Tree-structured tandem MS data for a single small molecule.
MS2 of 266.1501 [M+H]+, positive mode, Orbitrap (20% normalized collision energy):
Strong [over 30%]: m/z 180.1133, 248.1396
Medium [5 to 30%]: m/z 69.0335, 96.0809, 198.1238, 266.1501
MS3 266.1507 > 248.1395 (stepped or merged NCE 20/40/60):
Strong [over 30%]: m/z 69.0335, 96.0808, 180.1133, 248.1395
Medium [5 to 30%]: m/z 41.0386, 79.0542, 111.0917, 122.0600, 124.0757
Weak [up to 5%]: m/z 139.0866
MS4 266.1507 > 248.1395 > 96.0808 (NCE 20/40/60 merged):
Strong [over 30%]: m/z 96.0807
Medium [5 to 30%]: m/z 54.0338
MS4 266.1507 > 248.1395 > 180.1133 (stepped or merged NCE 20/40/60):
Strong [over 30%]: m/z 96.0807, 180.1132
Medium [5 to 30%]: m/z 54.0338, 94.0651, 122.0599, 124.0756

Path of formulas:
C13H20N3O3+ -(H2O)-> C13H18N3O2+ -(C7H8N2O2)-> C6H10N+
C13H20N3O3+ -(H2O)-> C13H18N3O2+ -(C4H4O)-> C9H14N3O+
Question: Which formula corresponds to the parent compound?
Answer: C13H19N3O3
Question: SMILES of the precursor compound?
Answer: Cc1noc(CC2(O)CCCN(C(=O)C3CC3)C2)n1
